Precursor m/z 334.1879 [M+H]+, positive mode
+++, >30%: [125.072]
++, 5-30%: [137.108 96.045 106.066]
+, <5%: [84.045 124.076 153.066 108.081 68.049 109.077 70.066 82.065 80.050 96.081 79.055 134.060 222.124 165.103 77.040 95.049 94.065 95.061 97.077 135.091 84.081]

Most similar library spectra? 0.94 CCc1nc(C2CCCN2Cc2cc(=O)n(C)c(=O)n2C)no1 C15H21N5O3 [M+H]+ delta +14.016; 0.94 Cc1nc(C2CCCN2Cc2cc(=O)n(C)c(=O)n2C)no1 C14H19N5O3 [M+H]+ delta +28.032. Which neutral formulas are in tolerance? C11H26F3N5OS (-1.2 ppm), C16H23N5O3 (+1.6 ppm), C12H27F3N3O2P (+4.0 ppm), C11H24ClN9O (+4.2 ppm), C10H25F2N5O5 (-5.3 ppm); 23 CHNOPSFCl formulas within 10 ppm. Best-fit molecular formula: C16H23N5O3. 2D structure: CC(C)c1nc(C2CCCN2Cc2cc(=O)n(C)c(=O)n2C)no1. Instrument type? Bruker timsTOF Pro 2. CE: 60 eV. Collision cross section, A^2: 178.2.
